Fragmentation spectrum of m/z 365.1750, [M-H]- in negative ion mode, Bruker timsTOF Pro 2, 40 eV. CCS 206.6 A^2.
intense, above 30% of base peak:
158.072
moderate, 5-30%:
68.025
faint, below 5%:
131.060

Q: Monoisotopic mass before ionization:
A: 366.1804
Q: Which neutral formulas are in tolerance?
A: C15H27F5O4 (-1.8 ppm), C10H25F3N6O5 (-4.3 ppm), C19H22N6O2 (+5.1 ppm), C11H23F5N6O2 (+5.5 ppm), C16H23F5N4 (-5.5 ppm); 58 CHNOPSFCl formulas within 10 ppm
Q: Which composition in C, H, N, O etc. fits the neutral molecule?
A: C19H22N6O2
Q: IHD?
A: 12
Q: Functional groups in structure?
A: amide; alcohol; benzene ring; pyrazole
Q: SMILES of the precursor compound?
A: O=C(Cc1ccc(-n2cnnc2)cc1)NC1CC(Cn2cccn2)CC1O
